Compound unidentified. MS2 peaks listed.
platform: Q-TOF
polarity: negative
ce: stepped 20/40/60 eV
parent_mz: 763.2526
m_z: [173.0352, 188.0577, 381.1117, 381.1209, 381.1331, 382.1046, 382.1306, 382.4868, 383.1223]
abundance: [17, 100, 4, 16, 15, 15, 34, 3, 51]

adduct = [2M-H]-
formula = C19H19ClN6O
smiles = CN(CC(=O)N1CC=C(c2ccccc2Cl)CC1)c1ncnc2nc[nH]c12
